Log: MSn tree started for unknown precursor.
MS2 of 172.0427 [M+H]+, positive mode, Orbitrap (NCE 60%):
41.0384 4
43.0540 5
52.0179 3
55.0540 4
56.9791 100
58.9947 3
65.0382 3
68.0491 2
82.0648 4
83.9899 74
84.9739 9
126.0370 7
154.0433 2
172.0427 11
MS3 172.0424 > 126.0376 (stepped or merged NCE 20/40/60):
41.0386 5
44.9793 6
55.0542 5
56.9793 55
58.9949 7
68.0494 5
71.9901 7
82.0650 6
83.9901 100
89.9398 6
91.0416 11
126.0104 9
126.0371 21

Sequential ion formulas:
C7H10NO2S+ -(CH2O2)-> C6H8NS+
Q: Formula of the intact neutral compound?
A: C7H9NO2S
Q: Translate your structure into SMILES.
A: CC(C)c1nc(C(=O)O)cs1
